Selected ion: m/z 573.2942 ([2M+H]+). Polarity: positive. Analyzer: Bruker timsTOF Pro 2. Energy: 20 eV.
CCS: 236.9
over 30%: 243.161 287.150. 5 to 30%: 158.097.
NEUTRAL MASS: 286.1430
FORMULA: C15H18N4O2
RDBE: 9
GROUPS: carboxylic acid, tertiary amine, benzene ring
SMILES: CCN1CCc2c(cccc2-n2nnc(C(=O)O)c2C)C1
